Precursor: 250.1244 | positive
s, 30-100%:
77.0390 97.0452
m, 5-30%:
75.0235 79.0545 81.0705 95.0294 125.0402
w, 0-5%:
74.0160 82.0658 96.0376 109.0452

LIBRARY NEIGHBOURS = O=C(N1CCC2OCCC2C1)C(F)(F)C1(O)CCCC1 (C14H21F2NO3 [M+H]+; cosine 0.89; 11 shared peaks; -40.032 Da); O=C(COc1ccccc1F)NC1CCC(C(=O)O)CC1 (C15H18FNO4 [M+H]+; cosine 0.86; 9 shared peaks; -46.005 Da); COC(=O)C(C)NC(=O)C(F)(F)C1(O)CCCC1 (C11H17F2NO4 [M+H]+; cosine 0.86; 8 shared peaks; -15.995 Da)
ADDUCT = [M+H]+
NEUTRAL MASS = 249.1165
FORMULA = C14H16FNO2
SMILES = CC12CC(CN1C(C(=O)O)c1ccc(F)cc1)C2
INSTRUMENT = Bruker timsTOF Pro 2
COLLISION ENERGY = 60 eV
CCS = 152.2
